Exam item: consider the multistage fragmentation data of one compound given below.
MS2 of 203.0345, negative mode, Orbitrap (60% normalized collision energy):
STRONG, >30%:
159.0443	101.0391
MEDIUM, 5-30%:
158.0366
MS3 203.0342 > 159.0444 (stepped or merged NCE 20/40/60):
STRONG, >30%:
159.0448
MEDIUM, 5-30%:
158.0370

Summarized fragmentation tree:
C11H7O4- -(CO2)-> C10H7O2-
Adduct	[M-H]-
Formula	C11H8O4
Smiles	Cc1c(C(=O)O)oc2ccccc2c1=O
